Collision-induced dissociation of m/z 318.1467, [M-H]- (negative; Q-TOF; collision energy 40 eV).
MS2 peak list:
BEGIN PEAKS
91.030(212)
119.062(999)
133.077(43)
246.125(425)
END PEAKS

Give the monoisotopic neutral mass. 319.1532. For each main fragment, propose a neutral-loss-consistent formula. 246.125 C13H16N3O2-; 119.062 C7H7N2-; 91.030 C5H3N2-. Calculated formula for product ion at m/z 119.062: C7H7N2-. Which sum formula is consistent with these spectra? C16H21N3O4. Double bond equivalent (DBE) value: 8. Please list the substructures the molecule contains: carboxylic acid; amide; pyrimidine. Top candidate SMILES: O=C(O)CCN(C(=O)c1ccnc(C2CC2)n1)C1CCOCC1. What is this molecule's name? 3-[1-(2-cyclopropylpyrimidin-4-yl)-N-(oxan-4-yl)formamido]propanoic acid.
